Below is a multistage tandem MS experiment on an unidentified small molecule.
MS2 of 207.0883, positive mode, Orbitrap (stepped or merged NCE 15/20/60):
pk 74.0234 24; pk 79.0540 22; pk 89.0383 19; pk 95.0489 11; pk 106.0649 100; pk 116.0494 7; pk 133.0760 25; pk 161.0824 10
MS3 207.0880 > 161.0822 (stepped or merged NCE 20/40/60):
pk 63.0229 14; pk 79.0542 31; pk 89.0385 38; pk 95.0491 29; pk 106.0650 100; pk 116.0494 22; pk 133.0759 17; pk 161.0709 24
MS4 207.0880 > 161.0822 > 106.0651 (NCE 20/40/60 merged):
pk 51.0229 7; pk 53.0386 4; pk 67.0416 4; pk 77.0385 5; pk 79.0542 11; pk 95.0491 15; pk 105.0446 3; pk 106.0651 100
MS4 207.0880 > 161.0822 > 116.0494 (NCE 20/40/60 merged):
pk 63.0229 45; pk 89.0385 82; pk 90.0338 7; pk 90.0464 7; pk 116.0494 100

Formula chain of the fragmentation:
C9H11N4O2+ -(CH2O2)-> C8H9N4+ -(CHN3)-> C7H8N+
C9H11N4O2+ -(CH2O2)-> C8H9N4+ -(H3N3)-> C8H6N+
Adduct: [M+H]+
Formula: C9H10N4O2
Smiles: [N-]=[N+]=Nc1ccc(CC(N)C(=O)O)cc1
Name: 4-Azido-L-phenylalanine
